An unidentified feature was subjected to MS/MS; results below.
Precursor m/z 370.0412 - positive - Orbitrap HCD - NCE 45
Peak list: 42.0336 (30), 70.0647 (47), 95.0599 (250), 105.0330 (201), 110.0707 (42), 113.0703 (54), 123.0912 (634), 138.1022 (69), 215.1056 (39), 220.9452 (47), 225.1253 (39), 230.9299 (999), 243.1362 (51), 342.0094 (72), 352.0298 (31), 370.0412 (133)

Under [M+H]+, neutral M equals 370.0412 - 1.0073 = 369.0339 Da.
Allowing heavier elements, C14H16IN3O fits at +0.3 ppm (RDBE 8).
Product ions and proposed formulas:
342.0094 C12H13IN3O+, loss of ethylene (C2H4)
243.1362 C14H17N3O+, loss of an iodine radical (I)
230.9299 C7H4IO+, loss of C7H13N3
225.1253 C14H15N3+, loss of H2IO
138.1022 C7H12N3+, loss of C7H5IO
123.0912 C7H11N2+, loss of C7H6INO
110.0707 C5H8N3+, loss of C9H9IO
105.0330 C7H5O+, loss of C7H12IN3; benzoyl
95.0599 C5H7N2+, loss of C9H10INO
Best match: N-(1-ethyl-3,5-dimethyl-1H-pyrazol-4-yl)-3-iodobenzamide (C14H16IN3O), SMILES CCn1nc(C)c(NC(=O)c2cccc(I)c2)c1C
